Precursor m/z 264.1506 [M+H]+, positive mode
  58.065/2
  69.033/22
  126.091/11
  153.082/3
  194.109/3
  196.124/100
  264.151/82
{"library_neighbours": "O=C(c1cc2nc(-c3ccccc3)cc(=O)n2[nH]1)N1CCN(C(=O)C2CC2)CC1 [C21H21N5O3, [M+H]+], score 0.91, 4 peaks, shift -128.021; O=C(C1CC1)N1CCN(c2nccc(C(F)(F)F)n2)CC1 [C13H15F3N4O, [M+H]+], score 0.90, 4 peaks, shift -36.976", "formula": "C14H18FN3O", "smiles": "O=C(C1CC1)N1CCCN(c2cccc(F)n2)CC1", "instrument": "Orbitrap ID-X", "collision_energy": "NCE 20"}
